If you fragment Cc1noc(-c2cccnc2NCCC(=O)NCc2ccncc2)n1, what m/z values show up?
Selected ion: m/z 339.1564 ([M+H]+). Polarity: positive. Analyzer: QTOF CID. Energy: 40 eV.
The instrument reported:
189.078 100 C9H9N4O+
177.077 19 C8H9N4O+
163.087 22 C9H11N2O+
148.051 4 C7H6N3O+
136.051 2
133.040 7 C7H5N2O+
109.076 5 C6H9N2+
106.053 7 C6H6N2+
94.053 5 C5H6N2+
92.050 12 C6H6N+
80.050 3 C5H6N+
Collision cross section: 184.8
